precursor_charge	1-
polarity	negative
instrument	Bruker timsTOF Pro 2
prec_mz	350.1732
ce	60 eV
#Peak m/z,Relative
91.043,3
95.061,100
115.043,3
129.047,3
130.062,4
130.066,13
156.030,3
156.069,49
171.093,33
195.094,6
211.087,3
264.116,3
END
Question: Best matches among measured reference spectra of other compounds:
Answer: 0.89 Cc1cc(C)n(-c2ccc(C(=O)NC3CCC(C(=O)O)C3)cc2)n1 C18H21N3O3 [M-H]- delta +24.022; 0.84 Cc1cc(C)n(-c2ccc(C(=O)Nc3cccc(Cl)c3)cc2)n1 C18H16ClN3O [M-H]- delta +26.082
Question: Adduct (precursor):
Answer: [M-H]-
Question: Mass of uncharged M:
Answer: 351.1808
Question: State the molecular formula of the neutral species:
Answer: C18H21N7O
Question: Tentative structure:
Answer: Cc1cc(C)n(-c2ccc(C(=O)N3CCCC(c4nnn[nH]4)C3)cc2)n1
